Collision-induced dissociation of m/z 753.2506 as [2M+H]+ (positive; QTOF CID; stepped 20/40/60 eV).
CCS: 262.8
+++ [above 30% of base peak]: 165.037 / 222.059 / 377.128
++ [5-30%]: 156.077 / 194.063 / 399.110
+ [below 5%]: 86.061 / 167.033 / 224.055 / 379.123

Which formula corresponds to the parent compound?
C17H20N4O4S
Fragment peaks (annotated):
222.059 C11H12NO2S+, 165.037 C9H9OS+, 156.077 C6H10N3O2+, 86.061 C4H8NO+
Functional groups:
amide; morpholine; thiophene
Give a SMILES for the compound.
N(CC(=O)N1CCOCC1c1ncon1)C(=O)c1cc2c(s1)CCCC2
